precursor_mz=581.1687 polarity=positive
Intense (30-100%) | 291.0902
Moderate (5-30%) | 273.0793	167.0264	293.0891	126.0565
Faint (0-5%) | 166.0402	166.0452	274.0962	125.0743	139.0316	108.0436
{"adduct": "[2M+H]+", "formula": "C15H15ClN2O2", "precursor_ion": "C30H31Cl2N4O4+", "groups": "amide, benzene ring, pyridine, aryl chloride", "smiles": "Cc1cc(Cl)c(C(=O)Nc2c[nH]c(=O)c(C)c2)cc1C", "instrument": "Bruker timsTOF Pro 2", "collision_energy": "60 eV", "ccs": "264.6"}
